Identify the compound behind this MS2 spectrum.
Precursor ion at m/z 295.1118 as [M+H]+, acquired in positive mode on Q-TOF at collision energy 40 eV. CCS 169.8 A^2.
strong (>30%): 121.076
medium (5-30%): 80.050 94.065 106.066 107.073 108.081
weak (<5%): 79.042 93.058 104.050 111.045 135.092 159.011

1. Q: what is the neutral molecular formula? C14H18N2O3S
2. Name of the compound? N,2,5-trimethyl-N-[(1S)-1-(pyridin-3-yl)ethyl]furan-3-sulfonamide
3. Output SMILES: Cc1cc(S(=O)(=O)N(C)C(C)c2cccnc2)c(C)o1
